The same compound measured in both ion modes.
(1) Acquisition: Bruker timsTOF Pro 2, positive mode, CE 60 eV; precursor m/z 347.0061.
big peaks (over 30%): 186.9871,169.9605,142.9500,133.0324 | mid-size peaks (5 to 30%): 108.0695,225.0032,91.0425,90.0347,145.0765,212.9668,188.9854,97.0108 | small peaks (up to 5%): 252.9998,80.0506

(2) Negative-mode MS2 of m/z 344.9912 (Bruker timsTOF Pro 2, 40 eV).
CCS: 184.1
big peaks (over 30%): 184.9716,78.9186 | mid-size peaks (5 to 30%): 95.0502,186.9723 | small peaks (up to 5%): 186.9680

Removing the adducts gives 345.9988 from 347.0061 as [M+H]+, 345.9985 from 344.9912 as [M-H]-.
Formula: C12H15BrN2O3S
Fragments: from the [M+H]+ precursor, 225.0032 C9H10BrN2+, 186.9871 C6H8BrN2+, 169.9605 C6H5BrN+, 133.0324 C5H9O2S+, 108.0695 C6H8N2+
Smiles: Cc1nc(NC(=O)CC2CCS(=O)(=O)C2)ccc1Br
